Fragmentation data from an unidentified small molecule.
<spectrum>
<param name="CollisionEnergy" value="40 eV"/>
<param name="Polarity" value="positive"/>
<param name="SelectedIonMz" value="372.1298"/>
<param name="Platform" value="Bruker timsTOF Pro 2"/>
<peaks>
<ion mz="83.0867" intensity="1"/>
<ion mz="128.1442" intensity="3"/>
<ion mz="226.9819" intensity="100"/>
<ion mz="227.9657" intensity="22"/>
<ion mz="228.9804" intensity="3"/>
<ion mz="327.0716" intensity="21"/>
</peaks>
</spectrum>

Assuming [M+H]+, what neutral mass results? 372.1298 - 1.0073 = 371.1225 Da.
The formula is C16H26BrN3O2 (+4.5 ppm, RDBE 5).
Consistent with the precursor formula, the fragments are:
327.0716 C14H20BrN2O2+, loss of dimethylamine or ethylamine (C2H7N)
227.9657 C8H7BrNO2+, loss of C8H20N2
226.9819 C8H8BrN2O+, loss of C8H19NO
Putative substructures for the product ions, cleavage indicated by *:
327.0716 *CC(CC(C)C)NC(=O)c1cc(Br)c(C)n(C)c1=O
227.9657 *C(=O)c1cc(Br)c(C)n(C)c1=O
With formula C16H26BrN3O2, the structure that explains the spectrum is Cc1c(Br)cc(C(=O)NC(CC(C)C)CN(C)C)c(=O)n1C.
